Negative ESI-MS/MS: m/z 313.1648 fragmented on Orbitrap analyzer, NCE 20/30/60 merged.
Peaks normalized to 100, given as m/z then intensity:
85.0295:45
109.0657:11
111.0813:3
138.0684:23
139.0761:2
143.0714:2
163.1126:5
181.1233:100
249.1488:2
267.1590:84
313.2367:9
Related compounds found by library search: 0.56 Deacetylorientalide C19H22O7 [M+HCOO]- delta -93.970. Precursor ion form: [M+HCOO]-. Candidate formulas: C10H25ClN4O2 (0.0 ppm), C8H21FN6O3 (+2.5 ppm), C15H24O4 (-3.2 ppm); 6 CHNOPSFCl formulas within 5 ppm. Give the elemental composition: C15H24O4. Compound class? Monoterpenoids. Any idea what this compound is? Acoric acid. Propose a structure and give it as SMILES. CC(C)C(=O)C1(C(C)CC(=O)O)CCC(C)C(=O)C1.
